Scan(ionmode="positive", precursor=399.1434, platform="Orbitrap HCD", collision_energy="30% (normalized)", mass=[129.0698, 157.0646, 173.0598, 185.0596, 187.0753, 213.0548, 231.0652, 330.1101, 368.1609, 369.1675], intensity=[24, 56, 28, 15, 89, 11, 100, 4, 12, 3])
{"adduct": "[M+H]+", "formula": "C22H22O7", "name": "Deoxypodophyllotoxin", "smiles": "COc1cc(C2c3cc4c(cc3CC3COC(=O)C32)OCO4)cc(OC)c1OC", "reported_from": "Anthriscus sylvestris, Podophyllum peltatum, Sinopodophyllum hexandrum, Hernandia ovigera and 24 more"}
